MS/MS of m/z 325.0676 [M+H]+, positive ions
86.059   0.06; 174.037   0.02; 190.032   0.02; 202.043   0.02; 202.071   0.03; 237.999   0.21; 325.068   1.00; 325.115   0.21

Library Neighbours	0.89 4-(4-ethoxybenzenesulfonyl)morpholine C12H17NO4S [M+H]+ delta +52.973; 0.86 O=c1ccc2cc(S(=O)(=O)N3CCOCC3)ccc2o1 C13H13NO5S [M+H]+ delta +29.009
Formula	C14H16N2O3S2
Precursor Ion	C14H17N2O3S2+
Fragments	237.999 C10H8NO2S2+, 86.059 C4H8NO+
Instrument	Orbitrap ID-X
Collision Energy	NCE 20
